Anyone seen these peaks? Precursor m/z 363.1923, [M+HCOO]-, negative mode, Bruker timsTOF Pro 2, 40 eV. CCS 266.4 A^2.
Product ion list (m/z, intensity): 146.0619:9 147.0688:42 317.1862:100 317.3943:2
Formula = C18H26N2O3
Smiles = CCC1CN(Cc2ccc(NC(C)=O)cc2)CC2(CCOC2)O1
Name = N-[4-({7-ethyl-2,6-dioxa-9-azaspiro[4.5]decan-9-yl}methyl)phenyl]acetamide
